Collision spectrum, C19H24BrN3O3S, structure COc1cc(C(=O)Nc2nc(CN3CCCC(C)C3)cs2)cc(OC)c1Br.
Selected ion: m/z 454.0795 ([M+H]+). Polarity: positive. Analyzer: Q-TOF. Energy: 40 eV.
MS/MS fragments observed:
Large (above 30% of base peak): 242.9662 [C9H8BrO3+]
Medium (5-30%): 100.1122 [C6H14N+]; 354.9745 [C13H12BrN2O3S+]
Small (below 5%): 98.0965 [C6H12N+]; 214.9722; 217.0743; 454.0818 [C19H25BrN3O3S+]
